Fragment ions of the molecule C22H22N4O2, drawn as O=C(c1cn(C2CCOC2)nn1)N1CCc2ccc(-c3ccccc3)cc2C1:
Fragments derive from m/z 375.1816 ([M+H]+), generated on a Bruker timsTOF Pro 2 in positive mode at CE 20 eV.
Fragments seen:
94.0655 : 6; 140.0711 : 60; 208.1127 : 100; 210.1238 : 4; 236.1075 : 6; 249.1392 : 2; 277.1345 : 2; 304.1701 : 4; 319.1446 : 4; 319.1811 : 5; 347.1757 : 23; 375.1824 : 46
